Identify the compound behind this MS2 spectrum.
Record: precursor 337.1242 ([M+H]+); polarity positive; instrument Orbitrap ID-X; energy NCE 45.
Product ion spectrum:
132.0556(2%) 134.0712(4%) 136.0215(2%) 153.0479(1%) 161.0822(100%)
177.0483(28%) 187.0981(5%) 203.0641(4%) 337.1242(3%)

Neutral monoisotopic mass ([M+H]+): 337.1242 - 1.0073 = 336.1169 Da
37 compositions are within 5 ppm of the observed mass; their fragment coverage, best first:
C14H17FN6OS +0.2 ppm, 100%
C16H21ClN4S -1.9 ppm, 100%
C17H16N6S +3.6 ppm, 100%
C16H18ClFN4O +4.8 ppm, 99%
C11H15F3N6O3 +3.4 ppm, 95%
Equal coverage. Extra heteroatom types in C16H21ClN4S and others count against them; C17H16N6S stands (+3.6 ppm, RDBE 13).
Consistent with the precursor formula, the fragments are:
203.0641 C11H11N2S+, loss of C6H6N4
187.0981 C10H11N4+, loss of C7H6N2S
177.0483 C9H9N2S+, loss of C8H8N4
161.0822 C8H9N4+, loss of C9H8N2S
Note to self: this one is c1ccc2c(N3CCN(c4nccn5nccc45)CC3)nsc2c1, C17H16N6S.
